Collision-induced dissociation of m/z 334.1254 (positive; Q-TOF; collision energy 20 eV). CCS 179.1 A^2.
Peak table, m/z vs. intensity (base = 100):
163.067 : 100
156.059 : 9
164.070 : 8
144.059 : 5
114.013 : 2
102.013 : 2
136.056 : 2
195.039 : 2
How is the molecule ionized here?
[M+H]+
What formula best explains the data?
C14H16FN7S
Suggested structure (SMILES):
Cc1ccc(F)c(-n2nnnc2CSc2nncn2C(C)C)c1
Known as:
1-(2-fluoro-5-methylphenyl)-5-({[4-(propan-2-yl)-4H-1,2,4-triazol-3-yl]sulfanyl}methyl)-1H-1,2,3,4-tetrazole
